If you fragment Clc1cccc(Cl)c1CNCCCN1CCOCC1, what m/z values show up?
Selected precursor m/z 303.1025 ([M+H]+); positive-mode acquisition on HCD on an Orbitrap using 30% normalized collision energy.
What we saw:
100.076 : 9
128.107 : 100
158.976 : 3
216.034 : 34
303.102 : 14
